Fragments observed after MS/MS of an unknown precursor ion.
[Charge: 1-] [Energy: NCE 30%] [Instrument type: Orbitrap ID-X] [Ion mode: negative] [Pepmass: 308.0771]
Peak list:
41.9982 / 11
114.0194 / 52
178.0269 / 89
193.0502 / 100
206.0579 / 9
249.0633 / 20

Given [M-H]-, one obtains M = 308.0771 + 1.0073 = 309.0844 Da.
5 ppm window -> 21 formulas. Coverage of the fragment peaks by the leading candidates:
C12H17F2NO4S -0.8 ppm, 100%
C9H16ClN5O5 +1.2 ppm, 97%
C14H15NO7 -1.5 ppm, 100%
Equal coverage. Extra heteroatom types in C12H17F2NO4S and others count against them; C14H15NO7 stands (-1.5 ppm, RDBE 8).
Can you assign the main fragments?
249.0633 C12H11NO5-, loss of C2H3O2
206.0579 C11H10O4-, loss of C3H4NO3
193.0502 C10H9O4-, loss of C4H5NO3
178.0269 C9H6O4-, loss of C5H8NO3
41.9982 CNO-, loss of C13H14O6
Substructure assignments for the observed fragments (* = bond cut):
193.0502 *c1oc2cc(C)c(O)c(*)c2c(=O)c1O
Solution: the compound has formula C14H15NO7 and SMILES COc1c(O)c(C)cc2oc(NC(C)C(=O)O)c(O)c(=O)c12.
